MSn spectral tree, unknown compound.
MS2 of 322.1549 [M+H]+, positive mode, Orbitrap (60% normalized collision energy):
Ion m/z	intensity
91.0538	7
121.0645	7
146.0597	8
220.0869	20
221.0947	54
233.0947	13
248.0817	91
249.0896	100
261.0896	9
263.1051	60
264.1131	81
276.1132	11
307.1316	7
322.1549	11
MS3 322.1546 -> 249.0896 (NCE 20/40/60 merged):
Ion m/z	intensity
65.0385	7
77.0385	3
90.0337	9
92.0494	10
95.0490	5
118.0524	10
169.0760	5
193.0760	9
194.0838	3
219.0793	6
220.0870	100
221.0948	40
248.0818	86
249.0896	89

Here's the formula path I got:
C19H20N3O2+ -(C4H9O)-> C15H11N3O+
Composition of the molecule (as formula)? C19H19N3O2. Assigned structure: c1cc(-c2cn3c4ccccc4nc3n2CCCO)ccc1OC. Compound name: 3-[2-(4-methoxyphenyl)-1H-imidazo[1,2-a]benzimidazol-1-yl]-1-propanol.
